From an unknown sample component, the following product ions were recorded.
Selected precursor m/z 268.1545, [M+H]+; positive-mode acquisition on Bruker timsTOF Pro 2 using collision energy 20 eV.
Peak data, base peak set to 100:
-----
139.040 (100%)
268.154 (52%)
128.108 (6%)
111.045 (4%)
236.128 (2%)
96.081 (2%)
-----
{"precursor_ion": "C14H22NO4+", "fragments": "139.040 C7H7O3+, 128.108 C7H14NO+, 111.045 C6H7O2+", "formula": "C14H21NO4", "name": "methyl 5-{[3-(methoxymethyl)piperidin-1-yl]methyl}furan-2-carboxylate", "smiles": "COCC1CCCN(Cc2ccc(C(=O)OC)o2)C1"}
